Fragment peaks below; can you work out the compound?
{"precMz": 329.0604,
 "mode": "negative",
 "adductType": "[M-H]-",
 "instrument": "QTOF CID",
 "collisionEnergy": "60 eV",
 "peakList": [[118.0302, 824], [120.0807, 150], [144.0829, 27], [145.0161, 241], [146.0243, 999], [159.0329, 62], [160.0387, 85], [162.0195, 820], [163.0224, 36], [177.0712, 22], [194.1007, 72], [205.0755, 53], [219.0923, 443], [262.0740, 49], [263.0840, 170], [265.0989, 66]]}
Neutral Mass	330.0674
Precursor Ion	C16H13N2O4S-
Fragments	146.0243 C8H4NO2-, 145.0161 C8H3NO2-, 120.0807 C8H10N-, 118.0302 C7H4NO-
Formula	C16H14N2O4S
Rdbe	11
Groups	imide; aniline nitrogen; sulfonamide; benzene ring
Smiles	Cc1ccc(C)c(NS(=O)(=O)c2ccc3c(c2)C(=O)NC3=O)c1
Name	N-(2,5-dimethylphenyl)-1,3-dioxo-2,3-dihydro-1H-isoindole-5-sulfonamide
